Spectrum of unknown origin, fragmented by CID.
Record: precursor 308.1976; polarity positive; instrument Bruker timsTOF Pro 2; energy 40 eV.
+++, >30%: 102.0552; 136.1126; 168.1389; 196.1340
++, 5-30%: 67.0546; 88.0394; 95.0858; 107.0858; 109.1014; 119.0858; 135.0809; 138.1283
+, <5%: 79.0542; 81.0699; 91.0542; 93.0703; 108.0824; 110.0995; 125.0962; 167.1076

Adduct [M+H]+ -> M = 308.1976 - 1.0073 = 307.1903 Da
My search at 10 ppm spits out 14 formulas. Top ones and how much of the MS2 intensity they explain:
C9H25N9OS +0.2 ppm, 59%
C16H25N3O3 +2.4 ppm, 98%
C10H26N7O2P +5.7 ppm, 94%
C9H22FN9O2 +7.4 ppm, 75%
Formula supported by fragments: C16H25N3O3, +2.4 ppm, RDBE 6.
Fragment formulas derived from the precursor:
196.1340 C11H18NO2+, loss of C5H8N2O
168.1389 C10H18NO+, loss of C6H8N2O2
136.1126 C9H14N+, loss of C7H12N2O3
109.1014 C8H13+, loss of C8H13N3O3
102.0552 C4H8NO2+, loss of C12H18N2O
Substructures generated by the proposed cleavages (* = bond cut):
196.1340 *CN1C(C(=O)OC)CC2CCCCC21
168.1389 *CN1C(C(*)=O)CC2CCCCC21
136.1126 *CN1C(*)CC2CCCCC21
Pretty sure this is CCCc1noc(CN2C(C(=O)OC)CC3CCCCC32)n1 - formula checks out as C16H25N3O3.
